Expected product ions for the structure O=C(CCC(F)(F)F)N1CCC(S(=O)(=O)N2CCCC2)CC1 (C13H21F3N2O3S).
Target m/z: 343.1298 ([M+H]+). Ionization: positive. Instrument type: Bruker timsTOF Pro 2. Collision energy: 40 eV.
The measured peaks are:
84.082 (100, C5H10N+), 208.095 (22, C9H13F3NO+), 154.048 (18, C5H7F3NO+), 134.042 (15, C5H6F2NO+), 188.089 (14), 125.022 (14, C4H4F3O+), 148.044 (7, C5H10NO2S+), 97.027 (4, C3H4F3+), 77.020 (3, C3H3F2+), 160.058 (3), 86.041 (2)
Collision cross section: 169.6
